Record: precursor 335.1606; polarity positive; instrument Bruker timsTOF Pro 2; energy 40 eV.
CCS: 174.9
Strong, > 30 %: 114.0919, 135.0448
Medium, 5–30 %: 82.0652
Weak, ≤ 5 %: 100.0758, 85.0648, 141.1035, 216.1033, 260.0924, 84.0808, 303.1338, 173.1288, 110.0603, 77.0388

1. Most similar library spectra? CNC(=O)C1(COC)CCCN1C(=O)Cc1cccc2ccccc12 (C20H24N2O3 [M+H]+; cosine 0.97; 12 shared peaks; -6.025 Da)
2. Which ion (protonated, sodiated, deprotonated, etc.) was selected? [M+H]+
3. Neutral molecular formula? C17H22N2O5
4. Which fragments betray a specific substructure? 135.0448 = methylenedioxybenzyl or methoxybenzoyl
5. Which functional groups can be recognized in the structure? amide; methoxy; benzene ring; pyrrolidine
6. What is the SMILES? CNC(=O)C1(COC)CCCN1C(=O)Cc1ccc2c(c1)OCO2
